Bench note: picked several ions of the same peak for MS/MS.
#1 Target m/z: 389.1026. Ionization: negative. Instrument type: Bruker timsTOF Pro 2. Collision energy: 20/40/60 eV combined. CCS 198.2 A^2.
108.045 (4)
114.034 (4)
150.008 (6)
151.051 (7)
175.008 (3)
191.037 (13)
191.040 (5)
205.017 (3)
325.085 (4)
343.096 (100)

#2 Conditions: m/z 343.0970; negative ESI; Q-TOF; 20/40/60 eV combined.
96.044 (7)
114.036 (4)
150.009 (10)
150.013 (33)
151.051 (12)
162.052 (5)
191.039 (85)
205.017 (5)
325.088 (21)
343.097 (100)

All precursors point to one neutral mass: 344.1044 from 389.1026 as [M+HCOO]-; 344.1043 from 343.0970 as [M-H]-.
Question: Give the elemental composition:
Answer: C17H17ClN4O2
Question: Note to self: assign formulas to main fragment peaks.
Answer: from the [M-H]- precursor, 325.088 C17H14ClN4O-, 205.017 C10H6ClN2O-, 191.039 C10H8ClN2-, 151.051 C7H7N2O2-, 96.044 C5H6NO-
Question: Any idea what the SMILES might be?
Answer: c1cc(Cl)ccc1-n1cc(C(=O)NCc2nc(C)c(C)o2)c(C)n1
